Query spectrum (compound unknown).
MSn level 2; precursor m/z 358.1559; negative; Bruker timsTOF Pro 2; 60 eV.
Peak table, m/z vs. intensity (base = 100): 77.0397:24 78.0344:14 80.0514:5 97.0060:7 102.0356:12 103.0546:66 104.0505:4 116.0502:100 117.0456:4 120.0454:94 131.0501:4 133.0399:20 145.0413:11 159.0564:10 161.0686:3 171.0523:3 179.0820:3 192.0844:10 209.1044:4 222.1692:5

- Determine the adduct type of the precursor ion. [M-H]-
- Empirical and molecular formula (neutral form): C22H21N3O2
- Which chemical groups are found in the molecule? amide; benzene ring; pyridine
- Inferred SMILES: O=C(NC(Cc1ccccc1)C(=O)NCc1ccccn1)c1ccccc1
- Can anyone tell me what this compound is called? 3-phenyl-2-(phenylformamido)-N-[(pyridin-2-yl)methyl]propanamide
